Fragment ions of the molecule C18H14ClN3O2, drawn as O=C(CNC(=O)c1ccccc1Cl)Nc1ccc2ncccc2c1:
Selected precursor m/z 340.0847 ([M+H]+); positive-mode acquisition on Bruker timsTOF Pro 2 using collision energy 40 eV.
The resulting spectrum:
70.0654 4
96.0812 11
129.0579 4
138.9949 32
144.0813 26
145.0766 100
146.0606 11
155.1185 5
157.0765 50
171.0558 28
185.0713 4
283.0638 19
340.0851 5
